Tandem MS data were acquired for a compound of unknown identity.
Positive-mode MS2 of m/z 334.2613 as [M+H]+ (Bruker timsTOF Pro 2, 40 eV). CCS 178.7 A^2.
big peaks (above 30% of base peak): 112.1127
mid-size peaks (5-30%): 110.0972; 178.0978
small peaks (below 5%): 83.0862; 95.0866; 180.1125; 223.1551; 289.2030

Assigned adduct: [M+H]+. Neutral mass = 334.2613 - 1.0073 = 333.2540 Da.
Exam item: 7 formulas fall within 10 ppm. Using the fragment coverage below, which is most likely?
C15H32FN5O2 +0.1 ppm, 91%
C16H36N3O2P -1.5 ppm, 91%
C18H31N5O +3.5 ppm, 100%
C15H35N5OS -6.6 ppm, 90%
Of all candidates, C18H31N5O explains the product ions best (+3.5 ppm, RDBE 6).
Here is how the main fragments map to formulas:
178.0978 C9H12N3O+, loss of C9H20N2
112.1127 C7H14N+, loss of C11H18N4O
110.0972 C7H12N+, loss of C11H20N4O
Likely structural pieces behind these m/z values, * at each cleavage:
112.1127 *CC1CCNC(C)C1
110.0972 *CC1CCNC(C)C1
Solution: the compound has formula C18H31N5O and SMILES CC1CC(CN2CCC(c3nc(C(=O)N(C)C)c[nH]3)CC2)CCN1.
No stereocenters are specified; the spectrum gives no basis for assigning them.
